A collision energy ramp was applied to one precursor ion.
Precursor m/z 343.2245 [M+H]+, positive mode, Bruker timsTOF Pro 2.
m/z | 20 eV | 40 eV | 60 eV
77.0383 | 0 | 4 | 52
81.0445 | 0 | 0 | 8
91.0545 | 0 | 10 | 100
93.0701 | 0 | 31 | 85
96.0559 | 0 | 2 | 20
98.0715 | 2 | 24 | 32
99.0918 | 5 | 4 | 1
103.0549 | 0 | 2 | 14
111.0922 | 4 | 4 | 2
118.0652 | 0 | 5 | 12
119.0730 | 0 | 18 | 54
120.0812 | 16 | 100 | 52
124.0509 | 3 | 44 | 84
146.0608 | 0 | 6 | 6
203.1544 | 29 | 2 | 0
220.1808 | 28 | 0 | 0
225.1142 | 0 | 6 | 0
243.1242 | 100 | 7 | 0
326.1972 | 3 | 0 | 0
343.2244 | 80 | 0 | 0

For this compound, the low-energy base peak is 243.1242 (C13H15N4O+) and the high-energy base peak is 91.0545 (C7H7+).
Composition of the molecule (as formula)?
C18H26N6O
Structure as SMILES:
CN1CCN(Cc2ccc(CNC(=O)Nc3ccn(C)n3)cc2)CC1
